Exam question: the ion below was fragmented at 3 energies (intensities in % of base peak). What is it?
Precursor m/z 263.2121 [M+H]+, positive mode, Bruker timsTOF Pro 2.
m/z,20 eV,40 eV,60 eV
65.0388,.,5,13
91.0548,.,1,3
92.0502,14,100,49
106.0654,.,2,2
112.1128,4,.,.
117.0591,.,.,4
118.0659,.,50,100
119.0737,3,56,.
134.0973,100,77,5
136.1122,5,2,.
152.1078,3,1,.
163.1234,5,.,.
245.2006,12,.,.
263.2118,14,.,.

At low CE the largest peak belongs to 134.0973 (C9H12N+); by high CE, 118.0659 (C8H8N+) is largest.
Which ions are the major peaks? 245.2006 C16H25N2+; 134.0973 C9H12N+; 119.0737 C8H9N+; 118.0659 C8H8N+; 92.0502 C6H6N+; 65.0388 C5H5+
What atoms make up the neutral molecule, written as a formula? C16H26N2O
Write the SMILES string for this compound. c1ncccc1C(CCC)NCC1(O)CCCC1C
